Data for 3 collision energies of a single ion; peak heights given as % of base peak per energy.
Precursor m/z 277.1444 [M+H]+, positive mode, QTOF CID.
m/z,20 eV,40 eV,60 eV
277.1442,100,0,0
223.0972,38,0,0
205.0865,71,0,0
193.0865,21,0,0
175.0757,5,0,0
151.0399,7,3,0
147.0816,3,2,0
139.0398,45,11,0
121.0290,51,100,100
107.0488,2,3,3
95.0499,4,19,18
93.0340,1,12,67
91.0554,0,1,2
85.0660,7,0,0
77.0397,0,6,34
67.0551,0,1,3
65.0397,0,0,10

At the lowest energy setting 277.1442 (C16H21O4+) is the base peak; at the highest, 121.0290 (C7H5O2+) is.
FRAGMENTS	223.0972 C12H15O4+, 205.0865 C12H13O3+, 193.0865 C11H13O3+, 139.0398 C7H7O3+, 121.0290 C7H5O2+, 95.0499 C6H7O+, 93.0340 C6H5O+, 77.0397 C6H5+
FORMULA	C16H20O4
SMILES	O=C(OCC1CC1)c1ccc(OC2CCOCC2)cc1
